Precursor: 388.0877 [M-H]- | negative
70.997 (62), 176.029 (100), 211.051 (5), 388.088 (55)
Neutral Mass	389.0946
Formula	C20H15N5O2S
Fragments	211.051 C12H7N2O2-, 176.029 C8H6N3S-
Rdbe	16
Smiles	Cc1nc(-c2ncccn2)sc1C(=O)Nc1ccc(Oc2cccnc2)cc1
Instrument	Bruker timsTOF Pro 2
Collision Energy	20/40/60 eV combined
Ccs	204.0
